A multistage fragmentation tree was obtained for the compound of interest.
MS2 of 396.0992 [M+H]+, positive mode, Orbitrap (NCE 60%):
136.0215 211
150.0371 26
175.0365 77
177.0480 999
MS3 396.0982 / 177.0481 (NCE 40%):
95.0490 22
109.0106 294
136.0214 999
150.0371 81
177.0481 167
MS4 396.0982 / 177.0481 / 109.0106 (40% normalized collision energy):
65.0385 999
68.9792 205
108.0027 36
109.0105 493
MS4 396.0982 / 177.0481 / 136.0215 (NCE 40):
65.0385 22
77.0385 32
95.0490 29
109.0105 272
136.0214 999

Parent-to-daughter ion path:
C18H17F3N3O2S+, minus C9H8F3NO2 gives C9H9N2S+, minus C2H3N gives C7H6NS+
1. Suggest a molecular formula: C18H16F3N3O2S
2. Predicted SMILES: CN(CC(=O)NCc1ccc(OC(F)(F)F)cc1)c1nc2ccccc2s1
